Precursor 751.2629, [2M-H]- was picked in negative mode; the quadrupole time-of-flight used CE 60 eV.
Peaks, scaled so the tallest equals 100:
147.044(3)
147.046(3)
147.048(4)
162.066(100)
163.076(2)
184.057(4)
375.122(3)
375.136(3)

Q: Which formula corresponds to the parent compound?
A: C18H18F2N4O3
Q: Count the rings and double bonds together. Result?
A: 11
Q: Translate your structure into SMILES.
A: Cn1nc(-c2ccco2)cc1NC(=O)NCc1cccc(OCC(F)F)c1
